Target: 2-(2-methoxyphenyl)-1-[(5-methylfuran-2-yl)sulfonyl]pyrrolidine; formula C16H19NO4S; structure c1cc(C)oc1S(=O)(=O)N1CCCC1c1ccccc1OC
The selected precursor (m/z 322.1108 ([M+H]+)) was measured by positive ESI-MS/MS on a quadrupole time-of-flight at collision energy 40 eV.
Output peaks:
dominant [30-100%] | 105.0701 192.0500 192.0543
intermediate [5-30%] | 146.0696 160.0492 207.0808
minor [0-5%] | 255.1233
